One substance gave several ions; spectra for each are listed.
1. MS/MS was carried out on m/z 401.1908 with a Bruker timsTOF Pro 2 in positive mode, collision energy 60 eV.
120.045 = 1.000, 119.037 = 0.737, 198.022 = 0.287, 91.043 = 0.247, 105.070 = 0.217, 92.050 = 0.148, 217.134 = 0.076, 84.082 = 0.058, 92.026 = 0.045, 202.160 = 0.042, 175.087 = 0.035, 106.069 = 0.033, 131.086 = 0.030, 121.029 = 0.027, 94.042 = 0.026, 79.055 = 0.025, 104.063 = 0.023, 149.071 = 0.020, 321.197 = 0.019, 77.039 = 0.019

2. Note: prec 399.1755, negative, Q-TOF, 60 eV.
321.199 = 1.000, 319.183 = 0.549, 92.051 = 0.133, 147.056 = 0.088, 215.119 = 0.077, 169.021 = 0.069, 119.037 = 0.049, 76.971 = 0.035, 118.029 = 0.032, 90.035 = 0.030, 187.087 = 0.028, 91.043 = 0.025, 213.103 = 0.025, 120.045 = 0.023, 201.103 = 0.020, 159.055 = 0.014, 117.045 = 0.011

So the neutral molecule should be 400.1835 from 401.1908 as [M+H]+, 400.1828 from 399.1755 as [M-H]-.
1. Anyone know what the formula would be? C22H28N2O3S
2. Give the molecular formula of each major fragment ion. from the [M-H]- precursor, 321.199 C21H25N2O-, 215.119 C13H15N2O-, 169.021 C7H7NO2S-, 147.056 C8H7N2O-, 92.051 C6H6N-
3. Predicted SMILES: Cc1ccc(CCC2CCN(C(=O)c3ccc(NS(C)(=O)=O)cc3)CC2)cc1
